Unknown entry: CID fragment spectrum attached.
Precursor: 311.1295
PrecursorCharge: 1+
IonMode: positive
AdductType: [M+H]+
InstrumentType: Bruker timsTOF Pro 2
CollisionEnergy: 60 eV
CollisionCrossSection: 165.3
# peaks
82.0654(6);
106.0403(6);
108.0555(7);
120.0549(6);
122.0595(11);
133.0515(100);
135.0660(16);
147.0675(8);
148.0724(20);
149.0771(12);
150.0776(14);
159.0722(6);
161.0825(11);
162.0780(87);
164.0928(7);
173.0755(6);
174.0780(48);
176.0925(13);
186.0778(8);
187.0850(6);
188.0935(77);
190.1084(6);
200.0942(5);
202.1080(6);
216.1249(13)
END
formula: C12H18N6O2S
rdbe: 7
smiles: Cn1ncc2c(N3CCCC(NS(C)(=O)=O)C3)ncnc21
